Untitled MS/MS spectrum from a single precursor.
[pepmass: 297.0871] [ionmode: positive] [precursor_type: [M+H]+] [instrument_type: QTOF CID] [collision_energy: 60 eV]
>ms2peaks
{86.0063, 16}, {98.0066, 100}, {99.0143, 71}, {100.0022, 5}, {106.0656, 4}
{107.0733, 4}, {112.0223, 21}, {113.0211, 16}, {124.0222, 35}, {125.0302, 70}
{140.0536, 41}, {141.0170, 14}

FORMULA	C14H14F2N2OS
SMILES	c1cnc(C(C)(CC)NC(=O)c2cc(F)ccc2F)s1
